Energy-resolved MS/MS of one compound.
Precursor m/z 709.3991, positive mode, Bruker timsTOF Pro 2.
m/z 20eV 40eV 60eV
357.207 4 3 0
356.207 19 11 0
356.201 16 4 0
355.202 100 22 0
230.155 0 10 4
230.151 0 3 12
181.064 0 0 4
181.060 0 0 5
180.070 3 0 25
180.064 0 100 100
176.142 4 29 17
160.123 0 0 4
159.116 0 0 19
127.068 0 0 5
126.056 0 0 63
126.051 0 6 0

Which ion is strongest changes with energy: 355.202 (C21H27N2O3+) at the low end, 180.064 (C9H10NO3+) at the high end.
1. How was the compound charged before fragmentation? [2M+H]+
2. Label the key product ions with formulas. 355.202 C21H27N2O3+; 180.064 C9H10NO3+; 176.142 C12H18N+; 126.056 C6H8NO2+
3. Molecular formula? C21H26N2O3
4. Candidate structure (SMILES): Cc1ccc(C2CCCCN2C(=O)CCn2c(C)cc(O)cc2=O)cc1
5. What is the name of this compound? 4-hydroxy-6-methyl-1-{3-[2-(4-methylphenyl)piperidin-1-yl]-3-oxopropyl}-1,2-dihydropyridin-2-one
